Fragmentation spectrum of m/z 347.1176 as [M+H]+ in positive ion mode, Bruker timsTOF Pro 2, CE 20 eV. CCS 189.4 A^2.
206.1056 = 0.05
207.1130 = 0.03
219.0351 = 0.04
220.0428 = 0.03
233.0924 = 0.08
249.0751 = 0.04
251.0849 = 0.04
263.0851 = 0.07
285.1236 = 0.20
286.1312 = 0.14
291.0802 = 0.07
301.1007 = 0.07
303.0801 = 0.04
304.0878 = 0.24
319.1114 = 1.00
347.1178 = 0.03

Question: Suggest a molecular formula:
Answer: C16H18N4O3S
Question: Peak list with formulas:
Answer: 233.0924 C12H13N2O3+, 219.0351 C9H7N4OS+, 207.1130 C11H15N2O2+, 206.1056 C11H14N2O2+
Question: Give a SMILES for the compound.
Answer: CCc1nnsc1C(=O)Nc1ccc(N2CCCC2=O)c(OC)c1
